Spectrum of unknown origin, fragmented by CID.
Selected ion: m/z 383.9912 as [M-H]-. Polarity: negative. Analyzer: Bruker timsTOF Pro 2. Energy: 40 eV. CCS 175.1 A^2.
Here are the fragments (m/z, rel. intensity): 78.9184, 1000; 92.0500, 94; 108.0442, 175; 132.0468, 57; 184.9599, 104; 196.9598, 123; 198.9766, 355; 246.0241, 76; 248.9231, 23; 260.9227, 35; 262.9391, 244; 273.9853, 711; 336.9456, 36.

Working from [M-H]-: M = 383.9912 + 1.0073 = 384.9985 Da.
Allowing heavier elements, C15H16BrNO4S fits at +0.4 ppm (RDBE 8).
Assign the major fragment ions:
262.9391 C8H8BrO3S-, loss of C7H7NO
198.9766 C8H8BrO-, loss of C7H7NO3S
196.9598 C8H6BrO-, loss of C7H9NO3S
108.0442 C6H6NO-, loss of C9H9BrO3S
78.9184 Br-, loss of C15H15NO4S; bromide
Pieces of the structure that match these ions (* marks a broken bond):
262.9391 *S(=O)(=O)c1cc(Br)c(C)cc1OC
198.9766 *c1cc(Br)c(C)cc1OC
196.9598 *c1cc(Br)c(C)cc1OC
108.0442 *Nc1ccccc1O*
The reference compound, COc1ccccc1NS(=O)(=O)c1cc(Br)c(C)cc1OC, has the formula C15H16BrNO4S.
